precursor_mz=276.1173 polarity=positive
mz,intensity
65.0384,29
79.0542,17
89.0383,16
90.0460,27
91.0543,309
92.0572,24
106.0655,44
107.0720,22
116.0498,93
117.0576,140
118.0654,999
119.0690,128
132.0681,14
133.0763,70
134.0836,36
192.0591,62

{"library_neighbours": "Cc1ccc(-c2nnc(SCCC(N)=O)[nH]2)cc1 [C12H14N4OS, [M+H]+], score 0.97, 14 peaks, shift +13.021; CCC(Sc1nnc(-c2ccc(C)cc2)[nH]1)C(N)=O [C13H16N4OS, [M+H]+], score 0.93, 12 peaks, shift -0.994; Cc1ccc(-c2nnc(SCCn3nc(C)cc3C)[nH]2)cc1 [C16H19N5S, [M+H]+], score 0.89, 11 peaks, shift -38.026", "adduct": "[M+H]+", "neutral_mass": "275.1092", "formula": "C14H17N3OS", "smiles": "Cc1ccc(-c2nnc(SCC3CCCO3)[nH]2)cc1", "name": "3-(4-methylphenyl)-5-{[(oxolan-2-yl)methyl]sulfanyl}-4H-1,2,4-triazole", "instrument": "Bruker timsTOF Pro 2", "collision_energy": "60 eV", "ccs": "162.8"}
